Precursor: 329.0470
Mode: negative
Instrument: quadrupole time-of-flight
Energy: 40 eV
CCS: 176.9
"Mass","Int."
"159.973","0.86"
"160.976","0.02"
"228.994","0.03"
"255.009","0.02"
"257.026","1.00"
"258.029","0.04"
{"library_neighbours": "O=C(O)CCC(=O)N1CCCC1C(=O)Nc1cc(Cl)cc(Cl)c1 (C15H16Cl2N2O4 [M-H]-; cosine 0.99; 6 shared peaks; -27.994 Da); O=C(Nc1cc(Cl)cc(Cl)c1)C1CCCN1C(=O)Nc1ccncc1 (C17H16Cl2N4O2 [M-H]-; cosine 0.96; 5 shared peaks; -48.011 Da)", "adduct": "[M-H]-", "candidate_formulas": "C13H8ClFN8 (-0.5 ppm), C14H16Cl2N2O3 (+1.5 ppm), C9H16Cl2F4N2O2 (+5.4 ppm); 103 CHNOPSFCl formulas within 10 ppm", "formula": "C14H16Cl2N2O3", "fragments": "257.026 C11H11Cl2N2O-; 228.994 C9H7Cl2N2O-; 159.973 C6H4Cl2N-", "rdbe": "7", "groups": "carboxylic acid, amide, tertiary amine, benzene ring, pyrrolidine, aryl chloride", "smiles": "O=C(O)CCN1CCCC1C(=O)Nc1cc(Cl)cc(Cl)c1", "name": "3-{2-[(3,5-dichlorophenyl)carbamoyl]pyrrolidin-1-yl}propanoic acid"}
